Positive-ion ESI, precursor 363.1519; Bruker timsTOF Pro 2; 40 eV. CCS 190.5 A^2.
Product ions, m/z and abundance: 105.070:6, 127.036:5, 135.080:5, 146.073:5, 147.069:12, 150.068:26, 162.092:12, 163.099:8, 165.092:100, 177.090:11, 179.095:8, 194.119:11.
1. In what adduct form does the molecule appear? [M+H]+
2. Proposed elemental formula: C19H20F2N2O3
3. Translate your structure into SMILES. COc1cc2c(cc1OC)CN(C(=O)NCc1cc(F)cc(F)c1)CC2
4. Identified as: N-[(3,5-difluorophenyl)methyl]-6,7-dimethoxy-1,2,3,4-tetrahydroisoquinoline-2-carboxamide
